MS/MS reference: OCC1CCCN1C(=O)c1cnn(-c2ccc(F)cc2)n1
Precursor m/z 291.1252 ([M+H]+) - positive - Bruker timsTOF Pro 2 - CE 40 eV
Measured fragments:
(190.042,1.00)
(135.036,0.14)
(134.040,0.12)
(107.030,0.06)
